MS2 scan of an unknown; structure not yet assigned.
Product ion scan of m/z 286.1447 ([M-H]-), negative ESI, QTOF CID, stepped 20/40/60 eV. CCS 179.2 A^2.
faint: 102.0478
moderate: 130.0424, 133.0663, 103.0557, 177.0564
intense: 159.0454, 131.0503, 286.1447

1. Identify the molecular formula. C17H21NO3
2. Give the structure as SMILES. O=C(C1CCc2cccc(O)c21)N1CCCC2CC21CO
